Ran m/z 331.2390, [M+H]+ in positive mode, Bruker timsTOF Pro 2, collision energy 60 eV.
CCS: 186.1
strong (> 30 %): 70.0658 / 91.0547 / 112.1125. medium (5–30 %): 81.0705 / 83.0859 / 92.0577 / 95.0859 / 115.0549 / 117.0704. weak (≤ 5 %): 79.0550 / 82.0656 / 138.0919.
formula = C20H30N2O2
smiles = CC1(C)CN(C(=O)NC2CCCC(c3ccccc3)C2)CCC1O
